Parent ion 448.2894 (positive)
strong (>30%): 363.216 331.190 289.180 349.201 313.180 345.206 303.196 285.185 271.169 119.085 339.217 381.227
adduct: [M+NH4]+
neutral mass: 430.2567
formula: C22H38O8
precursor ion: C22H42NO8+
groups: alcohol, methoxy, epoxide
smiles: COC1OC(OC)C(O)(CCC2(C)C(C)CCC3(C)C2CC(O)C(O)C32CO2)C1O
instrument: Orbitrap ID-X
collision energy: NCE 15/20/60 merged
